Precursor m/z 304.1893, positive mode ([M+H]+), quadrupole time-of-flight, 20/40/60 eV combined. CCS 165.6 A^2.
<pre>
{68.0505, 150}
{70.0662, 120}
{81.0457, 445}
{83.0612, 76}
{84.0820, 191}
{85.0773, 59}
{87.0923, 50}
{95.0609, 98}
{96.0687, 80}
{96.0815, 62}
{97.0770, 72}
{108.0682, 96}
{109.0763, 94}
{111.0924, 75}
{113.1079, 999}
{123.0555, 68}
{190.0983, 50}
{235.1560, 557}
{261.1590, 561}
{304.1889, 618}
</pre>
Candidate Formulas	C11H22FN7O2 (+0.4 ppm), C13H26ClN5O (-1.9 ppm), C8H23F2N7O3 (-3.4 ppm), C14H21N7O (+4.2 ppm), C13H25N3O5 (+8.6 ppm); 15 CHNOPSFCl formulas within 10 ppm
Formula	C14H21N7O
Rdbe	8
Groups	amide, tertiary amine, pyrrolidine, pyrazole
Smiles	CN(C)C1CN(C(=O)CCc2cn[nH]c2)CC1n1ccnn1
